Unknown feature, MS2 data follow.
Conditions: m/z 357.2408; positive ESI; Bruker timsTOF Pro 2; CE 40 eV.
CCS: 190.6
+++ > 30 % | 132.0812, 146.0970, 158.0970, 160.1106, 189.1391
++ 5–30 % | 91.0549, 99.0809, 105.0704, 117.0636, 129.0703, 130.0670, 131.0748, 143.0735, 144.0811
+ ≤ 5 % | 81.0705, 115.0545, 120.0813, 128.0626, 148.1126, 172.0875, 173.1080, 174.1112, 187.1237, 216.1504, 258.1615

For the [M+H]+ case the neutral comes to 357.2408 - 1.0073 = 356.2335 Da.
Candidate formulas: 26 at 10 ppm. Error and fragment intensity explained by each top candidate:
C16H29FN6O2 -0.2 ppm, 54%
C17H33N4O2P -1.7 ppm, 47%
C19H28N6O +3.0 ppm, 77%
Fragment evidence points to C19H28N6O; deviation +3.0 ppm, 9 rings plus double bonds.
Explaining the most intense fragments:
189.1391 C12H17N2+, loss of C7H12N4O
158.0970 C11H12N+, loss of C8H17N5O
146.0970 C10H12N+, loss of C9H17N5O
132.0812 C9H10N+, loss of C10H19N5O
131.0748 C9H9N+, loss of C10H20N5O
Best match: CN1CCC(NCc2nnnn2CC2CCOCC2)C1c1ccccc1 [C19H28N6O]
